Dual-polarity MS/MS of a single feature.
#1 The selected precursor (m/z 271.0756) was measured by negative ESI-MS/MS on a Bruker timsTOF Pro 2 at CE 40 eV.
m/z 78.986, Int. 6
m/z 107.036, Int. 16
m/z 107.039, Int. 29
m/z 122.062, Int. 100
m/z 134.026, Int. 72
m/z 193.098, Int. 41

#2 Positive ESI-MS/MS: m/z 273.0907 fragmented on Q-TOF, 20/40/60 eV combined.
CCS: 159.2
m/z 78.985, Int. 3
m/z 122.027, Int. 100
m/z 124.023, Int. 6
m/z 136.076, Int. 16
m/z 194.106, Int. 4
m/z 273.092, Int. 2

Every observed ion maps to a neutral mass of 272.0829 from 271.0756 as [M-H]-, 272.0834 from 273.0907 as [M+H]+.
Q: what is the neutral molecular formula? C11H16N2O4S. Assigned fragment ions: from the [M-H]- precursor, 193.098 C10H13N2O2-; 134.026 C7H4NO2-; 122.062 C7H8NO-; 107.039 C6H5NO-; 78.986 CH3O2S-. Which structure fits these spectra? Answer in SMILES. COc1cccc(NC(=O)CN(C)S(C)(=O)=O)c1.
